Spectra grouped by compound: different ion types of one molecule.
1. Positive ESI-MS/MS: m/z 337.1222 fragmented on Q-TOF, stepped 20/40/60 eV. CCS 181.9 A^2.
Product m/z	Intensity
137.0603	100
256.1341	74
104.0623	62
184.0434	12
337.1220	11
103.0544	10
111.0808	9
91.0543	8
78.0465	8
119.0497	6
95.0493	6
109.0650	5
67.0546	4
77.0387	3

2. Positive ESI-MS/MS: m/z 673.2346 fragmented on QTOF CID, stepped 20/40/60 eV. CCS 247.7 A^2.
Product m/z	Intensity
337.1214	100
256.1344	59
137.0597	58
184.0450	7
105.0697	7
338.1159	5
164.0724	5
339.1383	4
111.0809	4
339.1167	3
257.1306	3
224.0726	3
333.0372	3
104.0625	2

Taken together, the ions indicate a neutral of 336.1149 from 337.1222 as [M+H]+, 336.1137 from 673.2346 as [2M+H]+.
1. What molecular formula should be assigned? C16H20N2O4S
2. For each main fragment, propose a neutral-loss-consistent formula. from the [2M+H]+ precursor, 337.1214 C16H21N2O4S+, 256.1344 C16H18NO2+, 137.0597 C8H9O2+, 111.0809 C7H11O+, 105.0697 C8H9+
3. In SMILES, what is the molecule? Cc1oc(C)c(C(=O)NCc2ccc(CS(N)(=O)=O)cc2)c1C
